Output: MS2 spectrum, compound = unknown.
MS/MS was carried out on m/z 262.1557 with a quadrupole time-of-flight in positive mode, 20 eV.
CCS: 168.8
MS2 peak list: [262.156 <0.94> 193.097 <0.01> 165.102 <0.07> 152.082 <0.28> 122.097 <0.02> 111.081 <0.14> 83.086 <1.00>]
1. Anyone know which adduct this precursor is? [M+H]+
2. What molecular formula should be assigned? C14H19N3O2
3. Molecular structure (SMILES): CCCc1nc(-c2noc(C3CCCCC3)n2)co1
